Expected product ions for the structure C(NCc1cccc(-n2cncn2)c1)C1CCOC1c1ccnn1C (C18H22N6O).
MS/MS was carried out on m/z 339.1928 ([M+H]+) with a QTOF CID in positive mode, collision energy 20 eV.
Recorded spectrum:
strong, >30%	153.103 [C8H13N2O+]
medium, 5-30%	187.098 [C10H11N4+]
weak, <5%	158.072 [C9H8N3+], 339.193 [C18H23N6O+]
